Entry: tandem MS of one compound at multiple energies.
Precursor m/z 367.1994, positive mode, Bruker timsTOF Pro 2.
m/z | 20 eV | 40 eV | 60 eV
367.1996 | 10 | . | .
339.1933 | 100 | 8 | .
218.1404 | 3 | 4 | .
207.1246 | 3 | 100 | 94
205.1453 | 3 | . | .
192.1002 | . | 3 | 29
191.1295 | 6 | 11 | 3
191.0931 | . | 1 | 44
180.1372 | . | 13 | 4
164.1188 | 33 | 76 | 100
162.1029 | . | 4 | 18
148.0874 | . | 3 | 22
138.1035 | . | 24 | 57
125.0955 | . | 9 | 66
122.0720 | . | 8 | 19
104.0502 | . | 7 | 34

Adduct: [M+H]+
Fragments: 207.1246 C10H15N4O+; 191.1295 C10H15N4+; 191.0931 C9H11N4O+; 164.1188 C9H14N3+; 162.1029 C9H12N3+; 148.0874 C8H10N3+; 138.1035 C7H12N3+; 122.0720 C6H8N3+
Formula: C18H22N8O
Smiles: CC(C)c1nc2n(n1)CC(NC(=O)Cn1nnc(-c3ccccc3)n1)CC2
